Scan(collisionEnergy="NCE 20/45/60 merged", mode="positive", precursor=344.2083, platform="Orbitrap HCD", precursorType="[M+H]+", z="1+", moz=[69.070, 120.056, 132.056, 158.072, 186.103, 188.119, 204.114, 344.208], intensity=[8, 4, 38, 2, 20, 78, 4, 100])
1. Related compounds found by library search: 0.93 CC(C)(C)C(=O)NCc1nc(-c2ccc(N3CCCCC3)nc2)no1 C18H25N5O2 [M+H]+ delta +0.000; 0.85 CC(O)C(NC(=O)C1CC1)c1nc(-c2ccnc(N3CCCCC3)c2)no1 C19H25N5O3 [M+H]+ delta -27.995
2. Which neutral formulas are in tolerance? C18H25N5O2 (+0.6 ppm), C13H26ClN9 (+3.1 ppm), C16H30N3O3P (-4.2 ppm), C17H29NO6 (+4.5 ppm); 15 CHNOPSFCl formulas within 5 ppm
3. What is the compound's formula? C18H25N5O2
4. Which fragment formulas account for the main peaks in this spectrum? 132.056 C7H6N3+, 120.056 C6H6N3+, 69.070 C5H9+
5. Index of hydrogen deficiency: 9
6. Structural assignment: n1c(-c2ccnc(N3CCCCC3)c2)noc1C(=O)N(C)CCCC
7. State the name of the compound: N-BUTYL-N-METHYL-3-[2-(PIPERIDIN-1-YL)PYRIDIN-4-YL]-1,2,4-OXADIAZOLE-5-CARBOXAMIDE
